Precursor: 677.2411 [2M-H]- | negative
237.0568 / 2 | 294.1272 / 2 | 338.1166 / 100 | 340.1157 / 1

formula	C17H22ClNO4
fragments	338.1166 C17H21ClNO4-
rdbe	7
smiles	CCC(C)C(NC(=O)C1CCC(C(=O)O)O1)c1ccc(Cl)cc1
instrument	Bruker timsTOF Pro 2
collision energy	20/40/60 eV combined
ccs	257.7
